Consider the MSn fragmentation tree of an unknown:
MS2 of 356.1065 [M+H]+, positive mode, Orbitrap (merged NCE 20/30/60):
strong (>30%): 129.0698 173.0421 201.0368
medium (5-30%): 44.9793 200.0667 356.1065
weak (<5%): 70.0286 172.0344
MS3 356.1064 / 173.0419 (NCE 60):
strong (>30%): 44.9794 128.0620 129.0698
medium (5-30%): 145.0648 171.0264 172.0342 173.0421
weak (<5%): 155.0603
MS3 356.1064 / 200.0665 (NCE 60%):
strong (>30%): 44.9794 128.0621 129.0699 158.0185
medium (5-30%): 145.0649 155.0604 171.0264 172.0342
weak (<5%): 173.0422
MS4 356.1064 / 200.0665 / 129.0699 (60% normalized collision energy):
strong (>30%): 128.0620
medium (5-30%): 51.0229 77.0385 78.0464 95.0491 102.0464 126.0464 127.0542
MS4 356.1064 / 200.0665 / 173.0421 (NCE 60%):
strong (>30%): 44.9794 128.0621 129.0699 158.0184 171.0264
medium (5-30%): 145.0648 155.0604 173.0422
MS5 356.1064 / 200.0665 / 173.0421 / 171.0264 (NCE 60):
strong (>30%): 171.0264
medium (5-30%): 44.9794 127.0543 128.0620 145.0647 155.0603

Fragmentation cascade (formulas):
C18H18N3O3S+, minus C7H9N3O3 gives C11H9S+
1. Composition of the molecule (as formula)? C18H17N3O3S
2. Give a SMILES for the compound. Cc1ccc(-c2ccsc2C(=O)N2CCN3C(=O)NC(=O)C3C2)cc1
